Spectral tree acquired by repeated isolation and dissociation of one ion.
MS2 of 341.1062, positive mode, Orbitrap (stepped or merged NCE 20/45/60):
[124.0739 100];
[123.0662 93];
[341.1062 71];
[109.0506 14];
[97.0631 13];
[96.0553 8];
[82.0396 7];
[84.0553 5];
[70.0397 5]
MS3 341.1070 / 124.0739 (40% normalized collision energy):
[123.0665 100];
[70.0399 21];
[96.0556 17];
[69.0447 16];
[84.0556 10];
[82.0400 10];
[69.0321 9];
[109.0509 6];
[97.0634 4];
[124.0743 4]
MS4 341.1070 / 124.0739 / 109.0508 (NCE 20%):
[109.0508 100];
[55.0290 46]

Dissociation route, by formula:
C17H17N4O2S+, minus C12H9O2S gives C5H8N4+, minus CH3 gives C4H5N4+
Adduct: [M+H]+
Formula: C17H16N4O2S
Smiles: O=S(=O)(c1cccc(-c2ccccc2)c1)N1CCCn2ncnc21
